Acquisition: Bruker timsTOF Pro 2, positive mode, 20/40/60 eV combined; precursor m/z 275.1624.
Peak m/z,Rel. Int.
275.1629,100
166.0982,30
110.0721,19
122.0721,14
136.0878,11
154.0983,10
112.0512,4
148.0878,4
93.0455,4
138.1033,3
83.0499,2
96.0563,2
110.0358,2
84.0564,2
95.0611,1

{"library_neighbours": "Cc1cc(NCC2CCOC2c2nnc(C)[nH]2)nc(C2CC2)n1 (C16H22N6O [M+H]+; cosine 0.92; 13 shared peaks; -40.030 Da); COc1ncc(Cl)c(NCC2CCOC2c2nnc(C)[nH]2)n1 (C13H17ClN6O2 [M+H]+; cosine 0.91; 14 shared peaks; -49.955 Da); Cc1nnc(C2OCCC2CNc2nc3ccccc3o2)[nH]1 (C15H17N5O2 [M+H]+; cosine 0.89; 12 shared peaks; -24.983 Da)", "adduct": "[M+H]+", "candidate_formulas": "C13H18N6O (+3.3 ppm), C15H24F2S (-5.7 ppm), C17H22O3 (-6.5 ppm), C12H22N2O5 (+8.2 ppm); 14 CHNOPSFCl formulas within 10 ppm", "formula": "C13H18N6O", "precursor_ion": "C13H19N6O+", "fragments": "166.0982 C8H12N3O+, 154.0983 C7H12N3O+, 136.0878 C7H10N3+, 122.0721 C6H8N3+, 110.0721 C5H8N3+", "smiles": "Cc1nccc(NCC2CCOC2c2nnc(C)[nH]2)n1"}
